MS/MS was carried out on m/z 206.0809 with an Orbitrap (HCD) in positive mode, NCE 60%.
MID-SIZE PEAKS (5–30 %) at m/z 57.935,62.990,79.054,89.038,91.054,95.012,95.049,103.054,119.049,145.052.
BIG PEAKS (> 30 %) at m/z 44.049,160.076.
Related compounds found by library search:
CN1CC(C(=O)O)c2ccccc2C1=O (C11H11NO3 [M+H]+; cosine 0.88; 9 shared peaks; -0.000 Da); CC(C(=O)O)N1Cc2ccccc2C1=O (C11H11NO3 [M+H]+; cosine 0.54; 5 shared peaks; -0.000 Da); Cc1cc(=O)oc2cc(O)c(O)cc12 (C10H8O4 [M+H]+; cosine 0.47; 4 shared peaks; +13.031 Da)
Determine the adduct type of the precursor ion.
[M+H-H2O]+
Anyone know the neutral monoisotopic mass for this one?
223.0845
Molecular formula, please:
C11H13NO4
Product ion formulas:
160.076 C10H10NO+; 145.052 C9H7NO+; 95.012 C5H3O2+; 79.054 C6H7+; 44.049 C2H6N+
Structural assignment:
O=C(O)C1CCN(C(=O)c2ccco2)CC1
